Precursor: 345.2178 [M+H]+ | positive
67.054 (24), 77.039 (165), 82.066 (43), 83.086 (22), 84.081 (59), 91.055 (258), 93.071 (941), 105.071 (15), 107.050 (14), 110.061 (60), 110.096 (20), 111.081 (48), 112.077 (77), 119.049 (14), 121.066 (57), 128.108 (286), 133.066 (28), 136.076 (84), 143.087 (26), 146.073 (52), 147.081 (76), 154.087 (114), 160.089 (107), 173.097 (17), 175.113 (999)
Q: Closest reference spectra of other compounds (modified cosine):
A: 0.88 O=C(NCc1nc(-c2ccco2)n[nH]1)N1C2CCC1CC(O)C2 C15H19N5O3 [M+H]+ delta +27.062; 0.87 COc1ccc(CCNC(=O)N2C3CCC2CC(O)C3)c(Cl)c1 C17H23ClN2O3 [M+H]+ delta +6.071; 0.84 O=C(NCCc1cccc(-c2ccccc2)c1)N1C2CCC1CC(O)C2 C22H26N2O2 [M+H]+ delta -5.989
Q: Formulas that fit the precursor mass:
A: C20H28N2O3 (+1.5 ppm), C18H33O4P (-3.3 ppm), C15H29ClN6O (+4.0 ppm); 27 CHNOPSFCl formulas within 10 ppm
Q: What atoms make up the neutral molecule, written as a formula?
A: C20H28N2O3
Q: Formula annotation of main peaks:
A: 175.113 C12H15O+; 160.089 C11H12O+; 154.087 C8H12NO2+; 136.076 C8H10NO+; 128.108 C7H14NO+; 93.071 C7H9+; 91.055 C7H7+; 77.039 C6H5+
Q: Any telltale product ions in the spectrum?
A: 91.055 = benzyl/tropylium, 84.081 = tetrahydropyridinium (piperidine type), 77.039 = phenyl
Q: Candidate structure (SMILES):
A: COc1ccc2c(c1)CCCC2CNC(=O)N1C2CCC1CC(O)C2
Q: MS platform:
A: Bruker timsTOF Pro 2
Q: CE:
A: 40 eV
Q: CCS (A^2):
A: 182.8
